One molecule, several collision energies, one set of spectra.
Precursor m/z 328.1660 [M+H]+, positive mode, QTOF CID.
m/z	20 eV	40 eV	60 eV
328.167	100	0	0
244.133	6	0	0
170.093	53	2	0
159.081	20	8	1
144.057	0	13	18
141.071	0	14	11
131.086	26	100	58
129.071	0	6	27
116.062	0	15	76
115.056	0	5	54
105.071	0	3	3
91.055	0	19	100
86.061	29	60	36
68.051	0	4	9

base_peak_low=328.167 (C18H22N3O3+); base_peak_high=91.055 (C7H7+)
formula: C18H21N3O3
smiles: Cc1ccc(C=CCC(=O)N2CC(O)CC2c2nc(C)no2)cc1
